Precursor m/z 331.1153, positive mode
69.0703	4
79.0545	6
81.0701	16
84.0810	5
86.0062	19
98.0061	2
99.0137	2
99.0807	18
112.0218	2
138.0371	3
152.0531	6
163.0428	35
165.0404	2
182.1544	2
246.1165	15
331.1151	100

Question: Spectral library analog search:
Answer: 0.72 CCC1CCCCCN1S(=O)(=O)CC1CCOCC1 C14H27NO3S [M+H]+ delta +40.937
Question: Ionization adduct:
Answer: [M+H]+
Question: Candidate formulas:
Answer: C12H27O4PS2 (-2.5 ppm), C14H22N2O3S2 (+2.5 ppm), C11H21ClF2N4OS (-3.8 ppm), C18H18O6 (-7.0 ppm), C16H18ClF3N2 (-9.2 ppm); 72 CHNOPSFCl formulas within 10 ppm
Question: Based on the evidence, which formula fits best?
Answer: C14H22N2O3S2
Question: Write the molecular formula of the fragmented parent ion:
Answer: C14H23N2O3S2+
Question: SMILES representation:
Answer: O=S(=O)(CC1CCOCC1)N1CCCCC1c1nccs1
Question: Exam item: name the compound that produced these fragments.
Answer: 1-[(oxan-4-yl)methanesulfonyl]-2-(1,3-thiazol-2-yl)piperidine
Question: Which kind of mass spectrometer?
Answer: Bruker timsTOF Pro 2
Question: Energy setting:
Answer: stepped 20/40/60 eV
Question: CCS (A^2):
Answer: 174.3
